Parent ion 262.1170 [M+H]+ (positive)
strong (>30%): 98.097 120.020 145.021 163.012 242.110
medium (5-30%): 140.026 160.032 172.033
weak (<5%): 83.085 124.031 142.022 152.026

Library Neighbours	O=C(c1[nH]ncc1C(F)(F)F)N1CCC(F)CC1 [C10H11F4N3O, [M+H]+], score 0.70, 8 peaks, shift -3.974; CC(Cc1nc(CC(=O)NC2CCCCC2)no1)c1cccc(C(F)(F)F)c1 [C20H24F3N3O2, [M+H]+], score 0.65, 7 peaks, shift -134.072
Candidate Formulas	C11H14F3N3O (+3.2 ppm), C10H19ClF3NO (-3.8 ppm), C11H17F2N3S (-5.4 ppm), C9H19N5S2 (+5.9 ppm), C14H13F2N3 (+7.5 ppm); 14 CHNOPSFCl formulas within 10 ppm
Formula	C11H14F3N3O
Groups	amide; pyrazole; trifluoromethyl
Smiles	C1CCCCN(C(=O)c2cn[nH]c2C(F)(F)F)C1
Instrument	Bruker timsTOF Pro 2
Collision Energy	40 eV
Ccs	150.1
